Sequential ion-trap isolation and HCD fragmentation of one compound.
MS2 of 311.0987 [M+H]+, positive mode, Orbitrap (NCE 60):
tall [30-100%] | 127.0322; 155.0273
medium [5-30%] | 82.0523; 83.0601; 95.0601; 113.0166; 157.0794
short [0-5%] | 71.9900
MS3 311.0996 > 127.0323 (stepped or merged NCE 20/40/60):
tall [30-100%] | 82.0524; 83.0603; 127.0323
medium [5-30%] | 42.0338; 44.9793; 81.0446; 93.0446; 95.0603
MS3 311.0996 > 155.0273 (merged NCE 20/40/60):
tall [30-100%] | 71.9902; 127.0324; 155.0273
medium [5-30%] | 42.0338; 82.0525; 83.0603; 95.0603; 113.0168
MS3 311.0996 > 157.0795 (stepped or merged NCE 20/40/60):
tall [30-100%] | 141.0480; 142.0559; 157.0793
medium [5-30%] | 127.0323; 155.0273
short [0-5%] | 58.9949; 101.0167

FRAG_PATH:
C13H19N4OS2+ -(C8H12N2OS)-> C5H7N2S+
C13H19N4OS2+ -(C7H12N2S)-> C6H7N2OS+
C13H19N4OS2+ -(C6H6N2OS)-> C7H13N2S+
Which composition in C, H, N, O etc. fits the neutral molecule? C13H18N4OS2
Tentative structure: Cn1ccnc1SCC(=O)Nc1nc(C(C)(C)C)cs1
What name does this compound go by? N-(4-tert-butyl-1,3-thiazol-2-yl)-2-[(1-methyl-1H-imidazol-2-yl)sulfanyl]acetamide
